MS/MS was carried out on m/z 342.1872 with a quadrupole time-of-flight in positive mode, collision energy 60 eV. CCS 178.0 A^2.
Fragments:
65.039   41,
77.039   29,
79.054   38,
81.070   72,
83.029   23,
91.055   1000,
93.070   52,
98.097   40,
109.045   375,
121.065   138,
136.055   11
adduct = [M+H]+
formula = C21H24FNO2
groups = amide, methoxy, benzene ring, aryl fluoride
smiles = COc1ccccc1C1(CNC(=O)Cc2ccc(F)cc2)CCCC1
